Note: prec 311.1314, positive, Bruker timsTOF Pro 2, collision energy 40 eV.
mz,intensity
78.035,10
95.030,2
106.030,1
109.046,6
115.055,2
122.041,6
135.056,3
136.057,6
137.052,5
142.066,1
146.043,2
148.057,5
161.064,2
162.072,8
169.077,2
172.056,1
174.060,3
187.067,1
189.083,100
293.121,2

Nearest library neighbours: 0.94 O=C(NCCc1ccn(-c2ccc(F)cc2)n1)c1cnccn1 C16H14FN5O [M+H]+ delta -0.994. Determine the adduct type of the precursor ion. [M+H]+. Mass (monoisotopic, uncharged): 310.1230. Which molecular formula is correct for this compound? C17H15FN4O. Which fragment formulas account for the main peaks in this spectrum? 189.083 C11H10FN2+, 135.056 C7H7N2O+, 109.046 C7H6F+. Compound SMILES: O=C(NCCc1ccn(-c2ccc(F)cc2)n1)c1ccccn1.
